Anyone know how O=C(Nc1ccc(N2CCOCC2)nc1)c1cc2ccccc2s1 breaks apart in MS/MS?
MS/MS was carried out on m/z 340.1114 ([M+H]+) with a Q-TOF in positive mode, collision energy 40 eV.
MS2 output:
[134.0718,6] C7H8N3+, [135.0270,5] C8H7S+, [135.0795,6], [137.0716,14] C7H9N2O+, [160.0511,6] C8H6N3O+, [161.0063,65] C9H5OS+, [162.0669,100] C8H8N3O+, [178.0978,7] C9H12N3O+, [188.0832,8] C10H10N3O+, [206.0933,19] C10H12N3O2+, [253.0441,8] C14H9N2OS+, [294.0704,10] C16H12N3OS+, [296.0855,64] C16H14N3OS+, [322.1029,5] C18H16N3OS+, [340.1125,35] C18H18N3O2S+
